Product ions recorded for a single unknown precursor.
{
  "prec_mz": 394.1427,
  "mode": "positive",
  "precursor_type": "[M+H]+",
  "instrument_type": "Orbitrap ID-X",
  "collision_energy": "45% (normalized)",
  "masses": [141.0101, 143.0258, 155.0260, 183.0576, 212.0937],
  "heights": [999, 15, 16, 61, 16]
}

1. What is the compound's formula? C21H20ClN5O
2. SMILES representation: CC(C)Oc1cc(Cl)ccc1CNc1cc(-c2ccccc2)nc2ncnn12
